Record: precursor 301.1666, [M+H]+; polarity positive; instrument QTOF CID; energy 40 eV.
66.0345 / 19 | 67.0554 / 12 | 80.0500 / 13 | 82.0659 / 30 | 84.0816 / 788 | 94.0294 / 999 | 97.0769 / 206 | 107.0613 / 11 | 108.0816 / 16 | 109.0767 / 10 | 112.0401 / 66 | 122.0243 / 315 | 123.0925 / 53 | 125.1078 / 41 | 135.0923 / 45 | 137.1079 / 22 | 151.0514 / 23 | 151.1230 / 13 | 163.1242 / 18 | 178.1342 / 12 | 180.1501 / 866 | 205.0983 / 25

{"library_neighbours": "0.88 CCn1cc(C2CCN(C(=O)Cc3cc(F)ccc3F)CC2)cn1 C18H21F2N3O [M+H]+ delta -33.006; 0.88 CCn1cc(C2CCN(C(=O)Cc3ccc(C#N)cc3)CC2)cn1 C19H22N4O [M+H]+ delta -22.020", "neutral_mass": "300.1586", "formula": "C16H20N4O2", "fragments": "180.1501 C10H18N3+, 135.0923 C8H11N2+, 125.1078 C7H13N2+, 123.0925 C7H11N2+, 122.0243 C6H4NO2+, 97.0769 C5H9N2+, 94.0294 C5H4NO+, 84.0816 C5H10N+", "diagnostic_ions": "84.0816 = tetrahydropyridinium (piperidine type)", "rdbe": "9", "smiles": "CCn1cc(C2CCN(C(=O)c3ncccc3O)CC2)cn1"}
